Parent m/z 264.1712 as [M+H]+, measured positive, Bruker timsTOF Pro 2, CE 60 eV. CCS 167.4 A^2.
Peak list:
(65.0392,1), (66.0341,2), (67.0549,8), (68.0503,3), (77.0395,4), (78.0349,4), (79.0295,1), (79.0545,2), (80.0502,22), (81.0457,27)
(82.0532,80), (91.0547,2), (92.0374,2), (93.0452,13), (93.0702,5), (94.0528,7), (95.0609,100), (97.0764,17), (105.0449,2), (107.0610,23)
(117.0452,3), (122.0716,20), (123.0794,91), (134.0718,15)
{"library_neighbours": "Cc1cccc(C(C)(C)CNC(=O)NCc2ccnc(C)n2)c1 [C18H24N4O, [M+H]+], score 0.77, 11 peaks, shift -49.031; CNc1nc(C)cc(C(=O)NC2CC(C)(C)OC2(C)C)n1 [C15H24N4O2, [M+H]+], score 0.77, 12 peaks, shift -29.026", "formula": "C14H21N3O2", "precursor_ion": "C14H22N3O2+", "smiles": "Cc1nccc(CNC(=O)C(O)C2CCCCC2)n1"}
